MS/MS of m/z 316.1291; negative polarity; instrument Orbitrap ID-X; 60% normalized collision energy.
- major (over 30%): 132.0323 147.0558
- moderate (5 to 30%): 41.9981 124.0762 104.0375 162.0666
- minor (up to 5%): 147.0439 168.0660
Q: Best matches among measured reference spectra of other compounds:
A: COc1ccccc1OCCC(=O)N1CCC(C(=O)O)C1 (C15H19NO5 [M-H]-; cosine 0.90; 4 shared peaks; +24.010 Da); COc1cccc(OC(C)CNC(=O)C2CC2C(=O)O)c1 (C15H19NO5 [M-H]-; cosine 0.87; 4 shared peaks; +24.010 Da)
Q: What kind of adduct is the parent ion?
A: [M-H]-
Q: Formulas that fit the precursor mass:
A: C10H20N7O3P (-0.5 ppm), C9H16FN9O3 (+1.1 ppm), C12H23F3NO3P (-1.2 ppm), C16H19N3O4 (-3.7 ppm); 18 CHNOPSFCl formulas within 5 ppm
Q: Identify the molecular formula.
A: C16H19N3O4
Q: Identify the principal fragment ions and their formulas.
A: 168.0660 C8H10NO3-; 162.0666 C8H8N3O-; 147.0558 C8H7N2O-; 147.0439 C7H5N3O-; 132.0323 C7H4N2O-; 124.0762 C7H10NO-; 104.0375 C6H4N2-; 41.9981 CNO-
Q: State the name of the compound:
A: 4-[3-(furan-2-yl)-1-methyl-1H-pyrazole-4-amido]cyclohexane-1-carboxylic acid
Q: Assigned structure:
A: Cn1cc(C(=O)NC2CCC(C(=O)O)CC2)c(-c2ccco2)n1
